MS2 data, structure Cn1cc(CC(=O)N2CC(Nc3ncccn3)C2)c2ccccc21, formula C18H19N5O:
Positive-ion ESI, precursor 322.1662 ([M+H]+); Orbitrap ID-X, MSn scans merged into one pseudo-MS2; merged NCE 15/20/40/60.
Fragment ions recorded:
95.049   3%, 96.055   2% (C4H6N3+), 97.039   5% (C4H5N2O+), 106.040   3% (C5H4N3+), 108.055   3% (C5H6N3+), 120.055   4% (C6H6N3+), 134.071   31% (C7H8N3+), 144.081   65% (C10H10N+), 151.098   33% (C7H11N4+), 177.077   4% (C8H9N4O+), 322.166   100% (C18H20N5O+)
